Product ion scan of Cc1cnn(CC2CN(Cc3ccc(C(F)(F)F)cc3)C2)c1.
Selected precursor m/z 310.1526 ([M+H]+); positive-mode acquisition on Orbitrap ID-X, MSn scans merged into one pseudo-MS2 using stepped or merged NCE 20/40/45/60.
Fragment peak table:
> 30 %: 310.1526 [C16H19F3N3+]; 159.0414 [C8H6F3+]; 109.0447 [C7H6F+]
5–30 %: 83.0290; 188.0681 [C9H9F3N+]; 137.1073 [C8H13N2+]; 57.0134; 89.0385 [C7H5+]; 99.0228 [C8H3+]
≤ 5 %: 147.0352; 139.0353 [C8H5F2+]; 90.0463; 95.0602 [C5H7N2+]; 135.0915 [C8H11N2+]; 63.0228 [C5H3+]; 123.0915 [C7H11N2+]; 121.0758 [C7H9N2+]; 59.0291; 119.0291 [C8H4F+]
